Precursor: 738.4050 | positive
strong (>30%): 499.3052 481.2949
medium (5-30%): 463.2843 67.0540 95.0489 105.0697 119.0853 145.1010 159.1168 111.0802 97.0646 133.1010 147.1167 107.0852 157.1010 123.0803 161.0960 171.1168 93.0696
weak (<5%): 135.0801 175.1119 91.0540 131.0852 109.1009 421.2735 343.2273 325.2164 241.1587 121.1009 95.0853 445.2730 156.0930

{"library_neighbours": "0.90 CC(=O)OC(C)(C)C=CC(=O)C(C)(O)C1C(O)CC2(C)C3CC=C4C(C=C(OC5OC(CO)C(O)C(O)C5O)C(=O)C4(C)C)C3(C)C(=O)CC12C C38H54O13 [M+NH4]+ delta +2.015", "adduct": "[M+NH4]+", "neutral_mass": "720.3721", "formula": "C38H56O13", "fragments": "499.3052 C30H43O6+, 481.2949 C30H41O5+, 463.2843 C30H39O4+, 95.0489 C6H7O+, 67.0540 C5H7+", "np_class": "Terpenoids / Triterpenoids / Cucurbitane triterpenoids", "smiles": "OC1C(CO)OC(OC2CC3C(=CCC4C3(C)C(=O)CC3(C)C(C(C)(O)C(=O)C=CC(C)(C)OC(C)=O)C(O)CC43C)C(C)(C)C2=O)C(O)C1O", "name": "Arvenin I", "main_family": "Cucurbitaceae", "instrument": "Orbitrap ID-X, MSn scans merged into one pseudo-MS2", "collision_energy": "stepped or merged NCE 15/20/40/60"}
